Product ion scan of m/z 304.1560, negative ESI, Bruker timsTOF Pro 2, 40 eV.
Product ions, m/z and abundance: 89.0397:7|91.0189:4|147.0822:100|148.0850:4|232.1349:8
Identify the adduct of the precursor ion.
[M-H]-
Neutral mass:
305.1627
Formulas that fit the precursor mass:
C17H23NO4 (+1.9 ppm), C10H20F5N5 (-2.0 ppm), C15H20FN5O (-6.3 ppm), C10H20FN7O3 (+6.9 ppm), C14H27NO4S (-9.2 ppm); 18 CHNOPSFCl formulas within 10 ppm
Molecular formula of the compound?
C17H23NO4
Peak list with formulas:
232.1349 C14H18NO2-, 147.0822 C10H11O-, 89.0397 C7H5-
Determine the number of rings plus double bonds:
7
Please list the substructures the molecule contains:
carboxylic acid, amide, benzene ring
Translate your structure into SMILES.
CC(C)N(CCC(=O)O)C(=O)c1cccc2c1OC(C)(C)C2
